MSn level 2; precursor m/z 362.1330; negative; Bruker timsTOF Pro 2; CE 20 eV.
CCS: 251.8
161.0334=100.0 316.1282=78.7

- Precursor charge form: [M+HCOO]-
- Formula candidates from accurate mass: C19H21ClFN (+0.4 ppm), C14H18F3N3O2 (-1.0 ppm), C15H22F2NO2P (-2.6 ppm), C9H16FN9O3 (-3.8 ppm), C14H24ClN3OS (+6.1 ppm); 37 CHNOPSFCl formulas within 10 ppm
- Best-fit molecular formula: C14H18F3N3O2
- Which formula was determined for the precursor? C15H19F3N3O4-
- Structural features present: alcohol; urea; pyridine; trifluoromethyl
- Output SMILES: O=C(NCC1CCCCC1O)Nc1ccc(C(F)(F)F)nc1
